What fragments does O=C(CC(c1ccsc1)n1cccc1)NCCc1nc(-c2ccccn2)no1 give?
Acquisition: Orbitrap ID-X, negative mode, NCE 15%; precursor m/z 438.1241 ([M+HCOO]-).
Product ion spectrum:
+++ above 30% of base peak: 44.9976, 219.0580
++ 5-30%: 152.0163, 160.0504, 392.1165
